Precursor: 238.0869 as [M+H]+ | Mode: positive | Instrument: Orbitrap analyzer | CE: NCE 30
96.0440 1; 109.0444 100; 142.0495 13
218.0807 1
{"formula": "C12H12FNO3", "fragments": "142.0495 C6H8NO3+; 109.0444 C7H6F+", "diagnostic_ions": "109.0444 = fluorobenzyl", "groups": "carboxylic acid; lactam; benzene ring; aryl fluoride", "smiles": "O=C1CC(C(=O)O)CN1Cc1ccccc1F"}
